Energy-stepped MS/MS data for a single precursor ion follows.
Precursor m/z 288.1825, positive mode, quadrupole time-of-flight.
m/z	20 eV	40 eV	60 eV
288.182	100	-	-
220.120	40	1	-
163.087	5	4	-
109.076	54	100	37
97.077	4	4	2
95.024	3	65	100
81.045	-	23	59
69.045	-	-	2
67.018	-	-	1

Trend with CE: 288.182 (C15H22N5O+) dominant early, 95.024 (C4H3N2O+) dominant late.
What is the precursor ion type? [M+H]+
Which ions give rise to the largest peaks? 220.120 C10H14N5O+; 109.076 C6H9N2+; 95.024 C4H3N2O+; 81.045 C4H5N2+
Which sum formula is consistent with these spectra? C15H21N5O
Identity: 1-cyclopentyl-N-[(1-ethyl-1H-imidazol-2-yl)methyl]-1H-pyrazole-5-carboxamide
Compound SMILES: CCn1ccnc1CNC(=O)c1ccnn1C1CCCC1
